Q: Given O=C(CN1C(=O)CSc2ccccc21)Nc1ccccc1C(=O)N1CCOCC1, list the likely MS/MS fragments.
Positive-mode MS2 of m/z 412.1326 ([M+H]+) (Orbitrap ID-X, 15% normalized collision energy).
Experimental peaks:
88.076 70 C4H10NO+
178.032 3 C9H8NOS+
206.027 13 C10H8NO2S+
325.064 100 C17H13N2O3S+
